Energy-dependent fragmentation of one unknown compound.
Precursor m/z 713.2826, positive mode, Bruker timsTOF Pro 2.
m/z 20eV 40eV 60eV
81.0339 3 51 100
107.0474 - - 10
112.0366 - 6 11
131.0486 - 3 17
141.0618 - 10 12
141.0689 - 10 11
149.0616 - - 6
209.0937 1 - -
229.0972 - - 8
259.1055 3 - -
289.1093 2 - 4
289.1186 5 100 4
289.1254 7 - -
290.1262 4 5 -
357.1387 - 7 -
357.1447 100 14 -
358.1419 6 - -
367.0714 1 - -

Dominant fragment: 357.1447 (C19H21N2O5+) at low energy, 81.0339 (C5H5O+) at high energy.
Adduct	[2M+H]+
Fragments	357.1447 C19H21N2O5+, 289.1186 C15H17N2O4+, 81.0339 C5H5O+
Formula	C19H20N2O5
Name	3-({1-[(furan-2-yl)methyl]-5-oxopyrrolidin-3-yl}formamido)-3-phenylpropanoic acid
Smiles	O=C(O)CC(NC(=O)C1CC(=O)N(Cc2ccco2)C1)c1ccccc1
